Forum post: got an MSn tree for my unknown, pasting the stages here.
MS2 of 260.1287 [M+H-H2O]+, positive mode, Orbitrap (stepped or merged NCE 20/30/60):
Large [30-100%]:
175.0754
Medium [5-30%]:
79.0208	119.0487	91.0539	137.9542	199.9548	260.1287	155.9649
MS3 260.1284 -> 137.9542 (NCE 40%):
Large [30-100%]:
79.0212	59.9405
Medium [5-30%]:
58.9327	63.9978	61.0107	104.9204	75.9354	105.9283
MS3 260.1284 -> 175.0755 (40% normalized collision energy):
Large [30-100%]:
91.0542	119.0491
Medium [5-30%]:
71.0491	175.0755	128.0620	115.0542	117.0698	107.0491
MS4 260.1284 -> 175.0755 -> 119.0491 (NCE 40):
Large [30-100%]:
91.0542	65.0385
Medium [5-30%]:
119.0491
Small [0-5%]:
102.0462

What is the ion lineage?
C15H18NO3+ -(C4H7NO)-> C11H11O2+ -(C3H4O)-> C8H7O+
Question: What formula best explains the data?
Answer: C15H19NO4
Question: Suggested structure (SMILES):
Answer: CC(CNC(=O)c1cccc(C2CCOC2)c1)C(=O)O
